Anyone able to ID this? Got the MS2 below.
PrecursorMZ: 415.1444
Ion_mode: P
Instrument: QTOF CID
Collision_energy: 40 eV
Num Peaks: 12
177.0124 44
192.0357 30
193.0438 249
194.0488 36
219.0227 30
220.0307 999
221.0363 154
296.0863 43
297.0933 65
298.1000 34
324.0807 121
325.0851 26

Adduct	[M+H]+
Precursor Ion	C20H23N4O4S+
Formula	C20H22N4O4S
Smiles	CNC(=O)C(NC(=O)c1sc2nc(COC)nc(OC)c2c1C)c1ccccc1
Name	(2R)-2-{[4-methoxy-2-(methoxymethyl)-5-methylthieno[2,3-d]pyrimidin-6-yl]formamido}-N-methyl-2-phenylacetamide
